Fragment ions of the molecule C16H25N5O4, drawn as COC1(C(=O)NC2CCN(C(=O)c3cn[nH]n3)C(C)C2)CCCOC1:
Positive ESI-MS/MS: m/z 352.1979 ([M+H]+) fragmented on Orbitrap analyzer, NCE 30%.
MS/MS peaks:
70.0286 -> 11 = C3H4NO+
81.0697 -> 25 = C6H9+
83.0490 -> 28 = C5H7O+
85.0646 -> 20 = C5H9O+
96.0806 -> 100 = C6H10N+
98.0963 -> 19 = C6H12N+
111.0439 -> 90 = C6H7O2+
113.0457 -> 11 = C3H5N4O+
115.0752 -> 50 = C6H11O2+
125.0456 -> 42 = C4H5N4O+
136.0756 -> 6 = C8H10NO+
139.0614 -> 7 = C5H7N4O+
141.1022 -> 5 = C7H13N2O+
160.0967 -> 6 = C7H14NO3+
165.1023 -> 24 = C9H13N2O+
193.1083 -> 44 = C9H13N4O+
208.1081 -> 6
210.1350 -> 9 = C9H16N5O+
236.1143 -> 35 = C10H14N5O2+
239.1755 -> 6 = C13H23N2O2+
